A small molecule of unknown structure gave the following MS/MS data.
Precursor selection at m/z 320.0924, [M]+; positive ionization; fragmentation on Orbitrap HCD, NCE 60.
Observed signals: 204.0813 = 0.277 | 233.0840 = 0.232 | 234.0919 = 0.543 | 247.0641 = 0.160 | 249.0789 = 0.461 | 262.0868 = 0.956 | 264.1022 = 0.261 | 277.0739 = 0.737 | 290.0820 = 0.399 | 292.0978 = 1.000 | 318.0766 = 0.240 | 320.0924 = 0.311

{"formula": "C19H14NO4+", "name": "Coptisine", "smiles": "c1c2c(cc3c1OCO3)-c1cc3ccc4c(c3c[n+]1CC2)OCO4", "main_family": "Papaveraceae"}
